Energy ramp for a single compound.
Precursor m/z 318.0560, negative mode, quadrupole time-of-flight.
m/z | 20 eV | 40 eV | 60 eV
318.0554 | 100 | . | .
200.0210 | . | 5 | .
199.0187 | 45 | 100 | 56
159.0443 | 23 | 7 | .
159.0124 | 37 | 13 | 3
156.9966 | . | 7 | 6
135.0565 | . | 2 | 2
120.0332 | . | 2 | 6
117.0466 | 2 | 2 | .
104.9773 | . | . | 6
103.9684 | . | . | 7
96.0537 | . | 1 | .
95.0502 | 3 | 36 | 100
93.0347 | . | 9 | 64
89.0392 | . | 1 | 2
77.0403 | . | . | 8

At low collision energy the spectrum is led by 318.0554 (C14H12N3O4S-); at high energy, 95.0502 (C6H7O-) takes over.
1. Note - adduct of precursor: [M-H]-
2. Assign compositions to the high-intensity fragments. 159.0124 C6H7O3S-, 95.0502 C6H7O-, 93.0347 C6H5O-
3. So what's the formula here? C14H13N3O4S
4. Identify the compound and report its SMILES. Cc1cc(S(=O)(=O)Nc2nnc(-c3ccccc3)o2)c(C)o1
